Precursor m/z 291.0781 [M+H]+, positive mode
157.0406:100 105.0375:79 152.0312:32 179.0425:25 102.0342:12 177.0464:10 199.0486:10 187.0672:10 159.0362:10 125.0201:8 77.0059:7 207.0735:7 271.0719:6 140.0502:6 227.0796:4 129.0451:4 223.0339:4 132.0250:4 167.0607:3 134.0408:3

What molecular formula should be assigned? C12H13F3N2OS
Fragment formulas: 199.0486 C9H6F3N2+, 105.0375 C4H9OS+, 102.0342 C7H4N+
Structure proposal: CS(=O)CCCNc1cc(C#N)ccc1C(F)(F)F
MS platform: Bruker timsTOF Pro 2
Energy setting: 20/40/60 eV combined
CCS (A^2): 160.8
